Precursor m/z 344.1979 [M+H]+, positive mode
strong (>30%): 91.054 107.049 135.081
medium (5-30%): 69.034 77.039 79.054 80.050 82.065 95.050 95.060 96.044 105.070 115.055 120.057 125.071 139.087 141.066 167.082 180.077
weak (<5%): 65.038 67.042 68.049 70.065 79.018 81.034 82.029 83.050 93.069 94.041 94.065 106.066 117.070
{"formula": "C19H25N3O3", "fragments": "135.081 C9H11O+; 125.071 C6H9N2O+; 120.057 C6H6N3+; 107.049 C7H7O+; 91.054 C7H7+; 79.054 C6H7+; 77.039 C6H5+; 69.034 C4H5O+", "rdbe": "9", "groups": "tertiary amine, furan, pyrimidine", "smiles": "CC1CC1c1ccc(CN(Cc2cc(=O)n(C)c(=O)n2C)C2CC2)o1", "instrument": "Bruker timsTOF Pro 2", "collision_energy": "60 eV", "ccs": "176.9"}
